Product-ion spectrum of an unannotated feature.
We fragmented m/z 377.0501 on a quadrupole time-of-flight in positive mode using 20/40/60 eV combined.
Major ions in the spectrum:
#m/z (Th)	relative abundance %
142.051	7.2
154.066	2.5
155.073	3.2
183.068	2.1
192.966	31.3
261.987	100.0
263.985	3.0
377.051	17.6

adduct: [M+H]+
fragments: 261.987 C12H9BrNO+; 155.073 C11H9N+; 142.051 C6H8NO3+
formula: C17H17BrN2O3
smiles: C(=O)(O)C1CCN(C(=O)c2ccc(-c3cccc(Br)c3)n2C)C1
